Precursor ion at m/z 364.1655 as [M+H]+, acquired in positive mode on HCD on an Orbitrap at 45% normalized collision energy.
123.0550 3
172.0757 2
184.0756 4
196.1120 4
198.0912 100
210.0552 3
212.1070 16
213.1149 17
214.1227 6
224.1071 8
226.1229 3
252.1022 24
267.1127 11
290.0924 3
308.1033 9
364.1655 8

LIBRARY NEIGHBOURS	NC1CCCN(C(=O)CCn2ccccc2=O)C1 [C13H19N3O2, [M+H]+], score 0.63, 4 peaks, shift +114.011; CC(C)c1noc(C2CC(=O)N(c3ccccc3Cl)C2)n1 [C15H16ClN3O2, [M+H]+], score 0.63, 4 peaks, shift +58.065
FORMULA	C21H21N3O3
PRECURSOR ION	C21H22N3O3+
FRAGMENTS	308.1033 C17H14N3O3+, 267.1127 C16H15N2O2+, 252.1022 C16H14NO2+, 224.1071 C15H14NO+, 214.1227 C14H16NO+, 213.1149 C14H15NO+, 212.1070 C14H14NO+, 198.0912 C13H12NO+
NP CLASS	Alkaloids > Anthranilic acid alkaloids
SMILES	CC1(C)C=CN2C(=O)C3=CCCN3C(=O)C2CC12Nc1ccccc1C2=O
NAME	Austamide
MAIN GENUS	Aspergillus
